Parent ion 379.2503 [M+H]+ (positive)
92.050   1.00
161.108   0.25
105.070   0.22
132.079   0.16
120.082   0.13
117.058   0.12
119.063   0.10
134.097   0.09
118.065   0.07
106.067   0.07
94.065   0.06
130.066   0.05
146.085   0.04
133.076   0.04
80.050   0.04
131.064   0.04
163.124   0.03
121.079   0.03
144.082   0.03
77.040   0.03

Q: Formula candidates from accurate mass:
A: C20H39FOS2 (+1.0 ppm), C23H30N4O (+2.8 ppm), C19H36ClFN2O2 (-5.1 ppm), C17H35ClN4O3 (+8.6 ppm); 30 CHNOPSFCl formulas within 10 ppm
Q: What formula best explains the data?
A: C23H30N4O
Q: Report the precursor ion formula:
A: C23H31N4O+
Q: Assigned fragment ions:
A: 161.108 C10H13N2+, 105.070 C8H9+, 92.050 C6H6N+
Q: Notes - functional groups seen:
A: amide; tertiary amine; benzene ring; pyridine; piperazine
Q: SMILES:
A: Cc1ccccc1CN1CCN(C(=O)CN(Cc2ccccn2)C2CC2)CC1
Q: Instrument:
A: Bruker timsTOF Pro 2
Q: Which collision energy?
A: 60 eV
Q: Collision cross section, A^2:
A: 202.8
